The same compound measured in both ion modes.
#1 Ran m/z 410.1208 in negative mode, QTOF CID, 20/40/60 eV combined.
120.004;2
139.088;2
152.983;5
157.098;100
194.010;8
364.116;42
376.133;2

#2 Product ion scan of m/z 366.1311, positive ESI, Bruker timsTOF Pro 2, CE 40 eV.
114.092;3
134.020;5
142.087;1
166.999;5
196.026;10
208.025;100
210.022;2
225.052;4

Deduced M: 365.1226 from 410.1208 as [M+HCOO]-; 365.1238 from 366.1311 as [M+H]+.
1. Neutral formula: C17H23N3O2S2
2. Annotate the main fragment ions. from the [M+H]+ precursor, 225.052 C10H13N2S2+; 208.025 C10H10NS2+; 196.026 C9H10NS2+
3. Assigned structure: Cc1nc(-c2ccc(CCNC(=O)CNC(=O)C(C)(C)C)s2)cs1
4. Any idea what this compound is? 2,2-dimethyl-N-[({2-[5-(2-methyl-1,3-thiazol-4-yl)thiophen-2-yl]ethyl}carbamoyl)methyl]propanamide
